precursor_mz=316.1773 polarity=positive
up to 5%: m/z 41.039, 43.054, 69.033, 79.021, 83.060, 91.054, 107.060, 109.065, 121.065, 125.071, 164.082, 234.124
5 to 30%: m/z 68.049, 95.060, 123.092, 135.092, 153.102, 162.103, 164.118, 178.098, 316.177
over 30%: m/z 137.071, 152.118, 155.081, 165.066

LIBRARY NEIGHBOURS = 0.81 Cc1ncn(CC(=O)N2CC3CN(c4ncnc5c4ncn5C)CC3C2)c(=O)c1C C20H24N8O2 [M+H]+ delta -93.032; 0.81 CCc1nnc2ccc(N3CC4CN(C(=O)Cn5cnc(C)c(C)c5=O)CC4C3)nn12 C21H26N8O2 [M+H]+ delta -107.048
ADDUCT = [M+H]+
CANDIDATE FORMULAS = C8H23ClFN9O (+0.7 ppm), C16H21N5O2 (+1.6 ppm), C12H26FNO7 (+2.2 ppm), C16H29NOS2 (+3.1 ppm), C11H22ClN9 (+4.3 ppm); 11 CHNOPSFCl formulas within 5 ppm
FORMULA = C16H21N5O2
FRAGMENTS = 178.098 C9H12N3O+, 165.066 C8H9N2O2+, 164.118 C9H14N3+, 152.118 C8H14N3+, 137.071 C7H9N2O+, 135.092 C8H11N2+, 95.060 C5H7N2+, 68.049 C4H6N+
RDBE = 9
GROUPS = amide, pyrazole, pyrimidine
SMILES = Cc1cnn(CC2CN(C(=O)Cn3cnc(C)c(C)c3=O)C2)c1
INSTRUMENT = Orbitrap ID-X
COLLISION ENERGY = NCE 45
